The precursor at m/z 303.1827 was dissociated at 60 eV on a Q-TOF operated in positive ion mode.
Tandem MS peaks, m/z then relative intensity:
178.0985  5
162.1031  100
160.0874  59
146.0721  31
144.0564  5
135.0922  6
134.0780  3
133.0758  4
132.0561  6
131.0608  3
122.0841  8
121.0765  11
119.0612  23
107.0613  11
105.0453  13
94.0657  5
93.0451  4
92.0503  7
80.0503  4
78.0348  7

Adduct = [M+H]+
Fragments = 162.1031 C9H12N3+; 160.0874 C9H10N3+; 146.0721 C8H8N3+; 122.0841 C7H10N2+; 121.0765 C7H9N2+; 119.0612 C7H7N2+; 107.0613 C6H7N2+; 105.0453 C6H5N2+
Formula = C16H22N4O2
Groups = amide; lactam; pyridine; piperazine
Name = N-(cyclopropylmethyl)-N-methyl-6-(4-methyl-3-oxopiperazin-1-yl)pyridine-2-carboxamide
Smiles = CN1CCN(c2cccc(C(=O)N(C)CC3CC3)n2)CC1=O
